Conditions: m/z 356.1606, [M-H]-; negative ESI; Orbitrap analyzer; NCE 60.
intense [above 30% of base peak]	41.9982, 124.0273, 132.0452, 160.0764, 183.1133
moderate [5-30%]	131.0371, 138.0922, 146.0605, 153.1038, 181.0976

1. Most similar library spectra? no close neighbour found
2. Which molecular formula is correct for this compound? C19H23N3O4
3. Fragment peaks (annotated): 183.1133 C9H15N2O2-, 160.0764 C10H10NO-, 132.0452 C8H6NO-, 124.0273 C5H4N2O2-, 41.9982 CNO-
4. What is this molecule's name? Protubonine A
5. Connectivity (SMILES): CC(=O)N1c2ccccc2C2(O)CC3C(=O)NC(CC(C)C)C(=O)N3C12
